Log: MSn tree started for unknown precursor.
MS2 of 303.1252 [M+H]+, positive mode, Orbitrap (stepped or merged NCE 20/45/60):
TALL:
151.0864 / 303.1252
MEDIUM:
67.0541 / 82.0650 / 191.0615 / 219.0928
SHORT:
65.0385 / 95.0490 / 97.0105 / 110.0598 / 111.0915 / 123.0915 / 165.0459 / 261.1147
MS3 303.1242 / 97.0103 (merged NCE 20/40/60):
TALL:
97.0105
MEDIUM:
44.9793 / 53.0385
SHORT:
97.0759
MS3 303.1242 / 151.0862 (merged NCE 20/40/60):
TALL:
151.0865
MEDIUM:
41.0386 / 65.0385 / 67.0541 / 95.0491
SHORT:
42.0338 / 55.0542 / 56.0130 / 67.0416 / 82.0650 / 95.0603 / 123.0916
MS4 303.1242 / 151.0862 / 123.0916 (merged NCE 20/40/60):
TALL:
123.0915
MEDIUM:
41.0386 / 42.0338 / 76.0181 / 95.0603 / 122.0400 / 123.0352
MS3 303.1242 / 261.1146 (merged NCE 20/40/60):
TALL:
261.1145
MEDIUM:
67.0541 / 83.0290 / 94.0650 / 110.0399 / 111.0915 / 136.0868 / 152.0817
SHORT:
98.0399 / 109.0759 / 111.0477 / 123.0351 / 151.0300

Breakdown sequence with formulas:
C15H16FN4O2+, minus C7H5FN2O gives C8H11N2O+, minus CO gives C7H11N2+
C15H16FN4O2+, minus C2H2O gives C13H14FN4O+
{"formula": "C15H15FN4O2", "smiles": "c1cc(F)cc2oc(N3CCCC(c4nnc(C)o4)C3)nc12"}
